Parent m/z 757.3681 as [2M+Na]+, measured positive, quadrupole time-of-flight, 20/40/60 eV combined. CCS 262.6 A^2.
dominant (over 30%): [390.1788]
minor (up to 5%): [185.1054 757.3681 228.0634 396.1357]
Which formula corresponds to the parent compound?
C21H25N3O3
Connectivity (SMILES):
c1ccc2c(c1)N(C)CCN(C(=O)NCc1cccc3c1OCCCO3)C2
